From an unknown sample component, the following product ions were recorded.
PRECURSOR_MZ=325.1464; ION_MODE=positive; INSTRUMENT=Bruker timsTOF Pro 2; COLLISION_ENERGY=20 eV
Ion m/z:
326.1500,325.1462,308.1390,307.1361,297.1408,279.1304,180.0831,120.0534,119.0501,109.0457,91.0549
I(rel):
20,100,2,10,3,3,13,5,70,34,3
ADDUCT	[M+H]+
FORMULA	C18H17FN4O
SMILES	Cc1cccc(C(=O)Nc2nnn(Cc3ccccc3F)c2C)c1
NAME	N-{1-[(2-fluorophenyl)methyl]-5-methyl-1H-1,2,3-triazol-4-yl}-3-methylbenzamide
